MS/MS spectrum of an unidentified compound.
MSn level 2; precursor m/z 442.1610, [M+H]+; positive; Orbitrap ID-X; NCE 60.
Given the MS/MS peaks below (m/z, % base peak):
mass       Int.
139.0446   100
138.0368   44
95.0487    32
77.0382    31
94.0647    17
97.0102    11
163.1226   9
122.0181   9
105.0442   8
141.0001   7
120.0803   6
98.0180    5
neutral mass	441.1545
precursor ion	C23H28N3O2S2+
fragments	163.1226 C10H15N2+, 141.0001 C6H5O2S+, 139.0446 C7H9NS+, 138.0368 C7H8NS+, 122.0181 C7H6S+, 97.0102 C5H5S+, 94.0647 C6H8N+, 77.0382 C6H5+
diagnostic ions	77.0382 = phenyl
formula	C23H27N3O2S2
rdbe	12
groups	tertiary amine; aniline nitrogen; sulfonamide; benzene ring; piperazine; thiophene
smiles	CC(NS(=O)(=O)c1ccccc1)C(c1cccs1)N1CCN(c2ccccc2)CC1
